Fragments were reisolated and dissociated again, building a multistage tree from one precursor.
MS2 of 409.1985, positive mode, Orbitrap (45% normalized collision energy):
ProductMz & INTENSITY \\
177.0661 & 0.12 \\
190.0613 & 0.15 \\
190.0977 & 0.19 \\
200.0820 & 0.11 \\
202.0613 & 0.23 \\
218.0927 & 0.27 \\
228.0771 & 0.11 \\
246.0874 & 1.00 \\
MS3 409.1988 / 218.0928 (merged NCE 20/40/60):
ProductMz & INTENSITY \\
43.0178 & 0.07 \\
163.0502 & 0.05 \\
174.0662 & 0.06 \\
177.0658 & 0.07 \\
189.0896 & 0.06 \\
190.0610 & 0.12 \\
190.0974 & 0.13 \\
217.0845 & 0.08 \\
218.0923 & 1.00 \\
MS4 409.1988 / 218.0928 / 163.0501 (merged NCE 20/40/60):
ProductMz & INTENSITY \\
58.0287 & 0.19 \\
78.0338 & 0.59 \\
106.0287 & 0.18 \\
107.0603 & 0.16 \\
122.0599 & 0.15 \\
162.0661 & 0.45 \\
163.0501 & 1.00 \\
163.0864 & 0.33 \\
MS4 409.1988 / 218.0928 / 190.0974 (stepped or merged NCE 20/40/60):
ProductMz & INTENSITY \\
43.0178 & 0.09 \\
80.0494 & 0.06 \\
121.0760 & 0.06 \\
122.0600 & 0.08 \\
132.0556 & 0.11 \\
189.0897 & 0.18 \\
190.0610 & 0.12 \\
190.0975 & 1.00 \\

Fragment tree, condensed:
C21H25N6O3+, minus C10H13N3O gives C11H12N3O2+, minus C3H5N gives C8H7N2O2+
C21H25N6O3+, minus C10H13N3O gives C11H12N3O2+, minus CO gives C10H12N3O+
Adduct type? [M+H]+. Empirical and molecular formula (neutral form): C21H24N6O3. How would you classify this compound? Piperazines. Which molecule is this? 4-{6-METHYL-5-[4-(PYRIDIN-2-YL)PIPERAZINE-1-CARBONYL]FURO[2,3-D]PYRIMIDIN-4-YL}MORPHOLINE. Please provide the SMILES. Cc1oc2ncnc(N3CCOCC3)c2c1C(=O)N1CCN(c2ccccn2)CC1.
